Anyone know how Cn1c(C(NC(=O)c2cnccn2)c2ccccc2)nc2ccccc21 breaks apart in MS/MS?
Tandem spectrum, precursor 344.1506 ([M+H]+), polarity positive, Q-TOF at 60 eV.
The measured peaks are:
221.108	68 C15H13N2+
220.100	83 C15H12N2+
219.093	15 C15H11N2+
206.085	100 C14H10N2+
205.077	76 C14H9N2+
180.082	87
179.074	24
178.066	3
152.063	6
133.077	6 C8H9N2+
92.051	3
79.030	11 C4H3N2+
CCS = 184.1
